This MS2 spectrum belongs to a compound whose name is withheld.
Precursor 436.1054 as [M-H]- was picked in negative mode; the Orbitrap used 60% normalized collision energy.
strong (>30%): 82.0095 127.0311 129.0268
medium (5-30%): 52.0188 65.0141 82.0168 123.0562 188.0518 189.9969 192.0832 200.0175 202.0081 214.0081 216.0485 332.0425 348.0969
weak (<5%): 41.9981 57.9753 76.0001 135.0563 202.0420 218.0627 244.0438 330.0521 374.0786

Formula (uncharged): C19H18F3N5O2S. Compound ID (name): Elenbecestat. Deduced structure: CC1OCC2(c3cc(NC(=O)c4cnc(C(F)F)cn4)ccc3F)N=C(N)SCC12.
